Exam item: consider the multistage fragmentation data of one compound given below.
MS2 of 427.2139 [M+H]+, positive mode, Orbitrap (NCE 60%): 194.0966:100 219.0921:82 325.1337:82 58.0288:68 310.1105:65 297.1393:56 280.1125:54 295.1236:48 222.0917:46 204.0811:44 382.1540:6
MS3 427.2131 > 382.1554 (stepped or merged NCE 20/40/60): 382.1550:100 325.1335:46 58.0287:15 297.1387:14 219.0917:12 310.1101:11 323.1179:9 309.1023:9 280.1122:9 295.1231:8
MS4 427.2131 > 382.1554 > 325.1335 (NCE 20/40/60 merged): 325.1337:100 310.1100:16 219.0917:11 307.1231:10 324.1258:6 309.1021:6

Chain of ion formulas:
C26H27N4O2+ -(C2H7N)-> C24H20N3O2+ -(C2H3NO)-> C22H17N2O+
Formula	C26H26N4O2
Class	Indolecarboxylic acids and derivatives
Smiles	CNC(=O)c1ccc2c(C(=Nc3cccc(CN(C)C)c3)c3ccccc3)c(O)[nH]c2c1
Name	MEK inhibitor
